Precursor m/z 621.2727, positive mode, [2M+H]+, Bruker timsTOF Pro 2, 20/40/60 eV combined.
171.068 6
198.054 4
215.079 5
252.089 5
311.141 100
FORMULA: C18H18N2O3
FRAGMENTS: 311.141 C18H19N2O3+; 198.054 C12H8NO2+
SMILES: O=C(NC1CC12CC(O)C2)c1ccc(=O)n(-c2ccccc2)c1
